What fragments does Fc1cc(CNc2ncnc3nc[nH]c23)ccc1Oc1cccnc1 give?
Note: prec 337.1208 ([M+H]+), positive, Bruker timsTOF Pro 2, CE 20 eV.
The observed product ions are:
strong (>30%): 202.0670 337.1206
medium (5-30%): 148.0616
weak (<5%): 190.0663 242.0836
